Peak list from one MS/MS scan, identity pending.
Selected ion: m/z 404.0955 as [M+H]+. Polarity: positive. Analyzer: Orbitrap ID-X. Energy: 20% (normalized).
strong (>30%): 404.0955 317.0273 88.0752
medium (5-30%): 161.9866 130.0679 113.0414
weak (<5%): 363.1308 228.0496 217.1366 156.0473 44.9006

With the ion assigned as [M+H]+, the free molecule has mass 404.0955 - 1.0073 = 403.0882.
Mass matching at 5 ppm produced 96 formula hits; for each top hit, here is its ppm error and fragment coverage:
C12H22FN3O7S2 -0.2 ppm, 96%
C16H17N7O2S2 -0.7 ppm, 95%
C16H23ClN3O3PS -1.0 ppm, 97%
C17H23Cl2N3O2S -1.4 ppm, 97%
Product-ion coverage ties C17H23Cl2N3O2S with C16H23ClN3O3PS; formula assigned as C17H23Cl2N3O2S (-1.4 ppm, RDBE 7).
Fragment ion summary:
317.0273 C13H15Cl2N2OS+, loss of morpholine (C4H9NO)
161.9866 C6H6Cl2N+, loss of C11H18N2O2S
130.0679 C6H12NS+, loss of C11H12Cl2N2O2
113.0414 C6H9S+, loss of C11H15Cl2N3O2
88.0752 C4H10NO+, loss of C13H14Cl2N2OS
The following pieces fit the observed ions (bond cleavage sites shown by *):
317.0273 *C1(CNC(=O)Nc2ccc(Cl)c(Cl)c2)CCSCC1
161.9866 *Nc1ccc(Cl)c(Cl)c1
130.0679 *NCC1(*)CCSCC1
113.0414 *CC1(*)CCSCC1
Answer: C17H23Cl2N3O2S, O=C(NCC1(N2CCOCC2)CCSCC1)Nc1ccc(Cl)c(Cl)c1
